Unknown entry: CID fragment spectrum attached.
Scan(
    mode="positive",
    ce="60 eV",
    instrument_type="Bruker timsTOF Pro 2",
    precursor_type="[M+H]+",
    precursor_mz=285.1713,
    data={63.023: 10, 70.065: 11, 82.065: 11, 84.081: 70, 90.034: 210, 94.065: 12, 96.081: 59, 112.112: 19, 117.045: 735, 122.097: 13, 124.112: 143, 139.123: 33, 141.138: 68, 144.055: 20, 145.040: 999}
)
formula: C16H20N4O
smiles: CC1CN2CCCC2CN1C(=O)c1c[nH]c2cccnc12
